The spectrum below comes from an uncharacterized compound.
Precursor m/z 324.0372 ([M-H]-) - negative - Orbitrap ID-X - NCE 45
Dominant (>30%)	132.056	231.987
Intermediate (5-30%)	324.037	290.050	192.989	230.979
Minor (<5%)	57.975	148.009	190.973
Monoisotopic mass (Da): 325.0456. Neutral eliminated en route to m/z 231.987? C6H6N. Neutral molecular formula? C15H11N5S2. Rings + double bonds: 13. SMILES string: Cc1ccncc1Nc1nc(-c2ccc3nsnc3c2)cs1.
